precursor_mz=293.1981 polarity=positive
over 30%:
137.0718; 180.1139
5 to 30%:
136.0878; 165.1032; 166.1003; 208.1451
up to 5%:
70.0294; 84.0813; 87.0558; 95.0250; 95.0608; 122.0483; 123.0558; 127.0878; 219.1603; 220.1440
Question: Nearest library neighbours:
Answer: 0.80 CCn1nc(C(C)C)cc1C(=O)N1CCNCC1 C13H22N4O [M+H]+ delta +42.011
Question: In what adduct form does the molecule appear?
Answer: [M+H]+
Question: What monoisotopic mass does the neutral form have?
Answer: 292.1899
Question: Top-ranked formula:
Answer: C15H24N4O2
Question: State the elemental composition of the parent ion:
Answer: C15H25N4O2+
Question: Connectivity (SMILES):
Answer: CCC1C(=O)NCCN1C(=O)c1cc(C(C)C)nn1CC
Question: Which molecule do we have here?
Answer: 3-ethyl-4-[1-ethyl-3-(propan-2-yl)-1H-pyrazole-5-carbonyl]piperazin-2-one
Question: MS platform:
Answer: Bruker timsTOF Pro 2
Question: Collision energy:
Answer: 40 eV
Question: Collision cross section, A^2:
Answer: 171.8
